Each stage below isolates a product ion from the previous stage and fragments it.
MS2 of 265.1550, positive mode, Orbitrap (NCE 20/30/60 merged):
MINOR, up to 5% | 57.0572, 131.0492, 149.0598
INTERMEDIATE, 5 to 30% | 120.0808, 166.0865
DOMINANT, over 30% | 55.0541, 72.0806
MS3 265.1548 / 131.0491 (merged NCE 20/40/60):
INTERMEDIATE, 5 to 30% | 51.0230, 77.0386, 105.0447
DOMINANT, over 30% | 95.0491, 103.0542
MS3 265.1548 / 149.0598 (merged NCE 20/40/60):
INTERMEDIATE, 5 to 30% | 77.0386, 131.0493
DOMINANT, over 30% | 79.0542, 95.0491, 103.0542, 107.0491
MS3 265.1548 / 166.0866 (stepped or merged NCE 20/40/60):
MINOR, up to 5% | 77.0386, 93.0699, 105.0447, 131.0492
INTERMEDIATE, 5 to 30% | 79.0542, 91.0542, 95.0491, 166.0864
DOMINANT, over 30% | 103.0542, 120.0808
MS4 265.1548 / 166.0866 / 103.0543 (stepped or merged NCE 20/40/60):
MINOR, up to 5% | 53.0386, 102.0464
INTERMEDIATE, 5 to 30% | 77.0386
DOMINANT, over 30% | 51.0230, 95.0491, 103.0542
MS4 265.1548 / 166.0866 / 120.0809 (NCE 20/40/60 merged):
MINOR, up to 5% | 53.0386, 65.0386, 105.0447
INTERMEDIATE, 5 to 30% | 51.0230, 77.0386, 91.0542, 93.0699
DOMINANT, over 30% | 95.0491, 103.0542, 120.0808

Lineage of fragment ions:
C14H21N2O3+, minus C5H14N2O2 gives C9H7O+
C14H21N2O3+, minus C5H12N2O gives C9H9O2+
C14H21N2O3+, minus C5H9NO gives C9H12NO2+, minus CH5NO2 gives C8H7+
C14H21N2O3+, minus C5H9NO gives C9H12NO2+, minus CH2O2 gives C8H10N+
ADDUCT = [M+H]+
FORMULA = C14H20N2O3
SMILES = CC(C)C(N)C(=O)NC(Cc1ccccc1)C(=O)O
NAME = H-val-phe-oh
